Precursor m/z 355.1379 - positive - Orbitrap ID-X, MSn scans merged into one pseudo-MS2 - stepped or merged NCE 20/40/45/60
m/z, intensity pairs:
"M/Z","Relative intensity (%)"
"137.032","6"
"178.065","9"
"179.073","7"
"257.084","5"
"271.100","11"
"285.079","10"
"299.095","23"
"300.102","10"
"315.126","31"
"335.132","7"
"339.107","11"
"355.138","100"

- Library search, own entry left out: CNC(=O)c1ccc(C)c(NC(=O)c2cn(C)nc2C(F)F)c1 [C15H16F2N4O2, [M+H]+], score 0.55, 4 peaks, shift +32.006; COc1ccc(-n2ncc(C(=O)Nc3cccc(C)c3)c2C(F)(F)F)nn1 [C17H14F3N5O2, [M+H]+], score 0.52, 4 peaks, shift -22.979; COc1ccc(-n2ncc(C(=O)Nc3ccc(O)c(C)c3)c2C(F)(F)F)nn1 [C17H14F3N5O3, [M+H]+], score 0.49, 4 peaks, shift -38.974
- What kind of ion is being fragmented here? [M+H]+
- What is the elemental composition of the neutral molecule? C16H17F3N4O2
- Write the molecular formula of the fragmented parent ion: C16H18F3N4O2+
- Give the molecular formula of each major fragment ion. 339.107 C15H14F3N4O2+, 335.132 C16H17F2N4O2+, 315.126 C16H16FN4O2+, 300.102 C15H13FN4O2+, 299.095 C15H12FN4O2+, 285.079 C14H10FN4O2+, 179.073 C8H8FN4+
- Identify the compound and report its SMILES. COc1ccc(Nc2ncc(C(F)(F)F)c(NC3CC3)n2)cc1OC
